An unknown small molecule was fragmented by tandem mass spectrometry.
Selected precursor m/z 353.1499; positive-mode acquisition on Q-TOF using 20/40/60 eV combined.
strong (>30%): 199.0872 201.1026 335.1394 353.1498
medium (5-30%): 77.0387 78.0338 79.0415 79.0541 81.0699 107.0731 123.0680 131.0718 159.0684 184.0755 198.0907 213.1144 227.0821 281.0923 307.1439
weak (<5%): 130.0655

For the [M+H]+ case the neutral comes to 353.1499 - 1.0073 = 352.1426 Da.
Formula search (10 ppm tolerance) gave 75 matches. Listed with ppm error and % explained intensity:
C11H22FN6O4P +0.6 ppm, 98%
C20H20N2O4 +0.9 ppm, 98%
C13H20N8O2S -1.0 ppm, 98%
C14H21N6O3P +3.8 ppm, 98%
C13H17FN8O3 +5.3 ppm, 98%
Result: C20H20N2O4 (+0.9 ppm, RDBE 12). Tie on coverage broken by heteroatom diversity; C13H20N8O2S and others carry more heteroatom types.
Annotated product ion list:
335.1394 C20H19N2O3+, loss of water (H2O)
227.0821 C13H11N2O2+, loss of C7H10O2
201.1026 C12H13N2O+, loss of C8H8O3
199.0872 C12H11N2O+, loss of C8H10O3
159.0684 C10H9NO+, loss of C10H12NO3
81.0699 C6H9+, loss of C14H12N2O4
79.0541 C6H7+, loss of C14H14N2O4
79.0415 C5H5N+, loss of C15H16NO4
78.0338 C5H4N+, loss of C15H17NO4
Everything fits 6-{[3-methyl-4-(pyridin-3-yloxy)phenyl]carbamoyl}cyclohex-3-ene-1-carboxylic acid, C20H20N2O4, SMILES Cc1cc(NC(=O)C2CC=CCC2C(=O)O)ccc1Oc1cccnc1.
